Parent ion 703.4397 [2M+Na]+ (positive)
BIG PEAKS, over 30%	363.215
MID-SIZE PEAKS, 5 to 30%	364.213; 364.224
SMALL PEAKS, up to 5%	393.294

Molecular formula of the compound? C20H28N4O. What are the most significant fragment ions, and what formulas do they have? 363.215 C20H28N4NaO+. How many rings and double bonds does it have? 9. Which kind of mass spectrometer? Bruker timsTOF Pro 2. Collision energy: 40 eV. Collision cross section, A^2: 263.9.
